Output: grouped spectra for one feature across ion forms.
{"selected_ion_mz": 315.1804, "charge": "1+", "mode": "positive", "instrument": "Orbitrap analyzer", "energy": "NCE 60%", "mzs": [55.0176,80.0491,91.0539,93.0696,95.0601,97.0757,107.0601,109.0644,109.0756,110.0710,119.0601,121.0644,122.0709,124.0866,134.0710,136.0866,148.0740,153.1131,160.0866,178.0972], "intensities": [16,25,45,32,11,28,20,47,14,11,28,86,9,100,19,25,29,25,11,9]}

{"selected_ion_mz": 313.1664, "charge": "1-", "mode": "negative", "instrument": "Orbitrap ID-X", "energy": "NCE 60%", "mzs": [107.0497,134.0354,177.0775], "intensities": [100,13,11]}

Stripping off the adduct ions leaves 314.1731 from 315.1804 as [M+H]+, 314.1737 from 313.1664 as [M-H]-.
FORMULA: C17H22N4O2
FRAGMENTS: from the [M+H]+ precursor, 124.0866 C6H10N3+; 121.0644 C8H9O+; 109.0644 C7H9O+; 93.0696 C7H9+; 91.0539 C7H7+
SMILES: Cc1cccc(OCCC(=O)Nc2cn[nH]c2C2CCNC2)c1
